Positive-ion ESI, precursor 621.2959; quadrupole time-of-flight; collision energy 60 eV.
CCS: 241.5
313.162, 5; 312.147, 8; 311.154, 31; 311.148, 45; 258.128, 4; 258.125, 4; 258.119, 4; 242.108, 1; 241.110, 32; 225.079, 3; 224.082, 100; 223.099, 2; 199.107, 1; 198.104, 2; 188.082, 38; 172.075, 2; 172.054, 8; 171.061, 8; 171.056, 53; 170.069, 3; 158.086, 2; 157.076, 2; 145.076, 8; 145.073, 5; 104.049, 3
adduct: [2M+H]+
formula: C17H18N4O2
precursor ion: C34H37N8O4+
fragments: 224.082 C13H10N3O+; 188.082 C10H10N3O+; 171.056 C10H7N2O+
smiles: N#CCCn1ncc(C(=O)NC2CC(O)C2)c1-c1ccccc1
name: 1-(2-cyanoethyl)-5-phenyl-N-[(1r,3r)-3-hydroxycyclobutyl]-1H-pyrazole-4-carboxamide
